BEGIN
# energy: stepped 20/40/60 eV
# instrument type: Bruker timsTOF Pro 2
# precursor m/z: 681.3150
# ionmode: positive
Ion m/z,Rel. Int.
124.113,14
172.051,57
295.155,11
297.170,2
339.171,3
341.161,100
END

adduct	[2M+H]+
formula	C18H20N4O3
groups	carboxylic acid; amide; benzene ring; pyrrolidine
smiles	N1(C(=O)c2ccc(-n3cncn3)cc2)C(C(=O)O)CC2CCCCC21
